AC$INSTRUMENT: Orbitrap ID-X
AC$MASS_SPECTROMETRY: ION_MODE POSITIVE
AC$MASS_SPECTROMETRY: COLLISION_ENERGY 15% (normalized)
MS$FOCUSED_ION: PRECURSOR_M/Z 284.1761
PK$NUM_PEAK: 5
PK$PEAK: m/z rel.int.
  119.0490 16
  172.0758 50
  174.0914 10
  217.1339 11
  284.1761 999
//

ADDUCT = [M+H]+
NEUTRAL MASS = 283.1685
FORMULA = C17H21N3O
PRECURSOR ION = C17H22N3O+
SMILES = Cc1ccc(-c2nc(CN3CC4CNCC4C3)co2)cc1
